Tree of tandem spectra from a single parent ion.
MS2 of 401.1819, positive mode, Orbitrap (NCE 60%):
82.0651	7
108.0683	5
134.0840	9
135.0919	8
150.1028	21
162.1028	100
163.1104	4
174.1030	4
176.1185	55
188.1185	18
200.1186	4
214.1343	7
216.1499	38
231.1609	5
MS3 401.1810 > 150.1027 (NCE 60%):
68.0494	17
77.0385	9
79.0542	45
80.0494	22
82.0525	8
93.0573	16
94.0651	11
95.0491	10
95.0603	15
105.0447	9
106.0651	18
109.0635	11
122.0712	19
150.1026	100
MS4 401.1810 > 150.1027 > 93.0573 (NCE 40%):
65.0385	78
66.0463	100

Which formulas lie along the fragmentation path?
C21H26FN4OS+ -(C13H14FNOS)-> C8H12N3+ -(C2H5N2)-> C6H7N+
ADDUCT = [M+H]+
FORMULA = C21H25FN4OS
SMILES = O=C(CSc1ccc(F)cc1)NC1CCN(c2cc3c(nn2)CCCC3)CC1
